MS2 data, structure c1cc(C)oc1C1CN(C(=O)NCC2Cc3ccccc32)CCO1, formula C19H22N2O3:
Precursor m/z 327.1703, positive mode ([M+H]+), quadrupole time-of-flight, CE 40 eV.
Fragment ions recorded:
strong (>30%): 108.0817 [C7H10N+] 117.0708 [C9H9+] 123.0690 [C7H9NO+] 126.0921 [C7H12NO+] 142.0661 [C10H8N+] 150.0921 [C9H12NO+] 168.1025 [C9H14NO2+]
medium (5-30%): 91.0555 [C7H7+] 95.0499 [C6H7O+] 97.0655 [C6H9O+] 109.0656 [C7H9O+] 115.0553 [C9H7+] 140.1079 [C8H14NO+] 160.0764 [C10H10NO+] 166.0861 [C9H12NO2+]
